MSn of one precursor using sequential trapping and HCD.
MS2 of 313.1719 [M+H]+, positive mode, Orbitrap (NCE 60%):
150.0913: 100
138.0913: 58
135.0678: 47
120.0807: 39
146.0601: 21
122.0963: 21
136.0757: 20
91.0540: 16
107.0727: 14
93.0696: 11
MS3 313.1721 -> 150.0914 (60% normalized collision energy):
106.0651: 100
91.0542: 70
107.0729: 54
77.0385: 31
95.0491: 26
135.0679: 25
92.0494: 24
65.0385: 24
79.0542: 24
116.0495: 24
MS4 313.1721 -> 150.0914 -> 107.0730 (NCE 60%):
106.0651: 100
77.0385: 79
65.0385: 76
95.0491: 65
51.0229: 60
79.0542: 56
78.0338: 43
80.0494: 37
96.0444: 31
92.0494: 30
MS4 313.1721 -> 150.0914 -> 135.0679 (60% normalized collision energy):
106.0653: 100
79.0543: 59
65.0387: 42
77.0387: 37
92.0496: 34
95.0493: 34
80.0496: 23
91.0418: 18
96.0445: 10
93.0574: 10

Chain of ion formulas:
C16H23F2N2O2+ -(C7H11F2NO)-> C9H12NO+ -(C2H3O)-> C7H9N+
C16H23F2N2O2+ -(C7H11F2NO)-> C9H12NO+ -(CH3)-> C8H9NO+
MolecularFormula: C16H22F2N2O2. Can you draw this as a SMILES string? COc1nc(C)cc(C)c1CNC(=O)C1CCC(F)(F)CC1.
